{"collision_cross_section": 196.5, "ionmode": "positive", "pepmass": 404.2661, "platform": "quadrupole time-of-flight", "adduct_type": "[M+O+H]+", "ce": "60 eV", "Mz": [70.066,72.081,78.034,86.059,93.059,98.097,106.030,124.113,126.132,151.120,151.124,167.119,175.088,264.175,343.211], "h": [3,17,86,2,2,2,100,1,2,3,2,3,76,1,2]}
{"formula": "C21H33N5O2", "smiles": "CN(C)CCN1CCC(CNC(=O)C2CCCN2C(=O)c2ccccn2)CC1"}
